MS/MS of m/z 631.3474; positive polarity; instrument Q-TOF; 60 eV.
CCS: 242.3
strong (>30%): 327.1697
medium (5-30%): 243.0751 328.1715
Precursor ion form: [2M+Na]+
What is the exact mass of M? 304.1787
Give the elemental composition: C17H24N2O3
Write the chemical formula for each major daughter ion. 243.0751 C11H12N2NaO3+
Compound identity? 1-[(furan-2-yl)methyl]-4-(2,2,3,3-tetramethylazetidine-1-carbonyl)pyrrolidin-2-one
Structure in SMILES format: CC1(C)CN(C(=O)C2CC(=O)N(Cc3ccco3)C2)C1(C)C
